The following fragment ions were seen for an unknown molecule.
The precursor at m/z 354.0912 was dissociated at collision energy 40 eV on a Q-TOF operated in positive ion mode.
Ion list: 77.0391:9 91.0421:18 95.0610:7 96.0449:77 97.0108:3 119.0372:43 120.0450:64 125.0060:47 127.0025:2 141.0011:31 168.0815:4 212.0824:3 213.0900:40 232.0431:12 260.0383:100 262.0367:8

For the [M+H]+ case the neutral comes to 354.0912 - 1.0073 = 353.0839 Da.
formula_candidates=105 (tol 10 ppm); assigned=C18H15N3O3S; error=+1.4 ppm; rdbe=13
Working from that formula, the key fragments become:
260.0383 C13H10NO3S+, loss of C5H6N2
232.0431 C12H10NO2S+, loss of C6H6N2O
141.0011 C6H5O2S+, loss of C12H11N3O
125.0060 C6H5OS+, loss of C12H11N3O2
120.0450 C7H6NO+, loss of C11H10N2O2S
119.0372 C7H5NO+, loss of C11H11N2O2S
91.0421 C6H5N+, loss of C12H11N2O3S
Annotation: O=C(Nc1ccncc1)c1cccc(NS(=O)(=O)c2ccccc2)c1, C18H15N3O3S
